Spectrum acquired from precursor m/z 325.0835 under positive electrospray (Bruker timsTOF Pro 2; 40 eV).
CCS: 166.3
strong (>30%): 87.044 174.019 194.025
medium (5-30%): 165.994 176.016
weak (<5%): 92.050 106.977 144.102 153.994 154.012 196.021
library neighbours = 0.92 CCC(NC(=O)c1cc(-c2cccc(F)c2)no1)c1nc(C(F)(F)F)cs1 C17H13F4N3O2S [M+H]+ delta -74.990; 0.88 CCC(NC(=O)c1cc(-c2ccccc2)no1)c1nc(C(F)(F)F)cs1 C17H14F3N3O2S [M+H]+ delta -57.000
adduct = [M+H]+
formula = C12H15F3N2O3S
smiles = CCC(NC(=O)C1COCCO1)c1nc(C(F)(F)F)cs1
